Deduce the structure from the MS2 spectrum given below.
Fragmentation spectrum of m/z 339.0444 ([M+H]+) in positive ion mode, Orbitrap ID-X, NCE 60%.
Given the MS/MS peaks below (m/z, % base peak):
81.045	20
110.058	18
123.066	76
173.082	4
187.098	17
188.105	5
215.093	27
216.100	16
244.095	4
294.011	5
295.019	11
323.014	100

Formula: C13H15BrN4O2
Groups: methoxy, aniline nitrogen, benzene ring, pyrimidine, aryl bromide
Smiles: C(c1cc(Br)c(OC)c(OC)c1)c1cnc(N)nc1N
